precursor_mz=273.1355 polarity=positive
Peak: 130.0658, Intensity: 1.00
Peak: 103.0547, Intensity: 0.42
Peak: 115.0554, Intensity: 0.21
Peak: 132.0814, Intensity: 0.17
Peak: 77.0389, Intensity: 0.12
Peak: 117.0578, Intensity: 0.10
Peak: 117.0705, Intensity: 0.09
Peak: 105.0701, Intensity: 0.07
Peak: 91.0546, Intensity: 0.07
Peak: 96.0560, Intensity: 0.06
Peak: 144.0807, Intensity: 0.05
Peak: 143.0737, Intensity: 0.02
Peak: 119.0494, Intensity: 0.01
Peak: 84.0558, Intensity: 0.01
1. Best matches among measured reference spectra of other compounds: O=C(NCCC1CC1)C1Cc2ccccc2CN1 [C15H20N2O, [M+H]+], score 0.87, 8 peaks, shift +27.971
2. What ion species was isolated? [M+H]+
3. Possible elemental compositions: C14H16N4O2 (+3.3 ppm), C10H21FO7 (+4.0 ppm), C8H18F2N4O4 (-5.1 ppm); 19 CHNOPSFCl formulas within 10 ppm
4. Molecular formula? C14H16N4O2
5. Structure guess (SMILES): Cc1n[nH]c(CN2Cc3ccccc3C(C(=O)O)C2)n1
6. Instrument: Bruker timsTOF Pro 2
7. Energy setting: 60 eV
8. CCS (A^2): 161.1
